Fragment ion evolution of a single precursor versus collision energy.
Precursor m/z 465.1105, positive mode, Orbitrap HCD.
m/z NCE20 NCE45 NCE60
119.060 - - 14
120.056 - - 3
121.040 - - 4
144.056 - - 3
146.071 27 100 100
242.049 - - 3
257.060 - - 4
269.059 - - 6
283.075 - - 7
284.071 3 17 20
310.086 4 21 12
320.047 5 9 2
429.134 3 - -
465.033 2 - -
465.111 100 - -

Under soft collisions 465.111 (C22H19Cl2N8+) leads; under hard collisions 146.071 (C8H8N3+) leads.
adduct	[M+H]+
fragments	310.086 C16H13ClN5+; 146.071 C8H8N3+; 119.060 C7H7N2+
formula	C22H18Cl2N8
class	Pyrimidines and pyrimidine derivatives
smiles	n1cc(C#N)ccc1NCCNc1ncc(-c2ncc(C)[nH]2)c(-c2ccc(Cl)cc2Cl)n1
